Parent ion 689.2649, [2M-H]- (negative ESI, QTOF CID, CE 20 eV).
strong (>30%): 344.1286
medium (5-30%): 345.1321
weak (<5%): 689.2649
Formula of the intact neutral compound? C14H23N3O5S
Molecular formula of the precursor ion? C28H45N6O10S2-
RDBE: 5
